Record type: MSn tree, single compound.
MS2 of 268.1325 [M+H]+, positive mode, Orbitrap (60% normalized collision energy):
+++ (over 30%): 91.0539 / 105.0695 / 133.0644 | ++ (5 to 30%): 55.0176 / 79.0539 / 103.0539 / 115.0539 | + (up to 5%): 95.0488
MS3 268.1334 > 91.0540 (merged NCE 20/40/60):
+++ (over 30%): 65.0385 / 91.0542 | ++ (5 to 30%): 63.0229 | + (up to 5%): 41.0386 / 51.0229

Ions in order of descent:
C17H18NO2+ -(C10H11NO2)-> C7H7+
Question: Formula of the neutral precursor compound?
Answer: C17H17NO2
Question: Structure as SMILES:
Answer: O=C(NCc1ccccc1)C1OCCc2ccccc21
